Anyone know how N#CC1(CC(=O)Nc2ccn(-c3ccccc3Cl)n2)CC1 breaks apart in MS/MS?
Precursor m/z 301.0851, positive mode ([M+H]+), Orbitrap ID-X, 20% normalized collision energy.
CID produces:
strong (>30%): 301.0850 [C15H14ClN4O+]
medium (5-30%): 283.0746 [C15H12ClN4+]
weak (<5%): 194.0479 [C9H9ClN3+]
